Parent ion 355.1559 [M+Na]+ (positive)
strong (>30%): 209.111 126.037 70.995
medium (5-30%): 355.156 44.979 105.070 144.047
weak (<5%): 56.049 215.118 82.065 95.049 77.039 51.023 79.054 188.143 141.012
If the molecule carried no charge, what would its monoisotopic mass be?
332.1671
Formulas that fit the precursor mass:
C17H24N4OS (-1.2 ppm), C11H23F3N4O4 (-1.4 ppm), C16H28O5S (+2.8 ppm), C12H27F2N2O4P (-2.9 ppm); 18 CHNOPSFCl formulas within 5 ppm
Molecular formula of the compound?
C17H24N4OS
Groups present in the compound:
tertiary amine, piperidine, thiazole
Please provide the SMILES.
CCc1nc(CN2CCCCC2c2nnc(C3CCC3)o2)cs1
Instrument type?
Orbitrap ID-X, MSn scans merged into one pseudo-MS2
Collision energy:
NCE 20/40/45/60 merged
